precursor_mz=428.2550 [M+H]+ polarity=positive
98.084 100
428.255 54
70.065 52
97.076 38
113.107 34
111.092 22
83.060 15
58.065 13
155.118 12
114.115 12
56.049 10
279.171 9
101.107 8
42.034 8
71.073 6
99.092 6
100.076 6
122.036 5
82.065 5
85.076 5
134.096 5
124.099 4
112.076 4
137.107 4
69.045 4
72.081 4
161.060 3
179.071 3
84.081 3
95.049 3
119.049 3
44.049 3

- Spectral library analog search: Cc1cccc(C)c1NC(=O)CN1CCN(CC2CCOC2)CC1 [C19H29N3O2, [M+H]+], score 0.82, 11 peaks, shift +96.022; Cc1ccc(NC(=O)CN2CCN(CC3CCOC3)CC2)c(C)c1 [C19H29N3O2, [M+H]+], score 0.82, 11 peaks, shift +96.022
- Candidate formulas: C15H35FN7O4P (+1.2 ppm), C24H33N3O4 (+1.4 ppm), C22H30FN7O (-4.4 ppm); 35 CHNOPSFCl formulas within 5 ppm
- What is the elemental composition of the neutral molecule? C24H33N3O4
- Assign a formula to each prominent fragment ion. 155.118 C8H15N2O+; 113.107 C6H13N2+; 111.092 C6H11N2+; 98.084 C5H10N2+; 97.076 C5H9N2+; 83.060 C4H7N2+; 70.065 C4H8N+; 58.065 C3H8N+
- Give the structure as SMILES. COc1ccccc1OCC(O)CN1CCN(CC(=O)Nc2c(C)cccc2C)CC1
- Name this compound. ranolazine
- Instrument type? Orbitrap ID-X, MSn scans merged into one pseudo-MS2
- Which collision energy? NCE 15/20/40/45/60 merged
